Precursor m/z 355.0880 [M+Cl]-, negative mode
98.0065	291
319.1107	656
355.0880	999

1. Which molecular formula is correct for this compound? C16H20N2O3S
2. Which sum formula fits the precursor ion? C16H20ClN2O3S-
3. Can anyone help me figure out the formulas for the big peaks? 319.1107 C16H19N2O3S-; 98.0065 C4H4NS-
4. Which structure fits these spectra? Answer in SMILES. Cc1ccc(C(CNC(=O)Nc2cccs2)OCCO)cc1
5. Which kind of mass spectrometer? Orbitrap ID-X
6. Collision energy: merged NCE 15/20/60
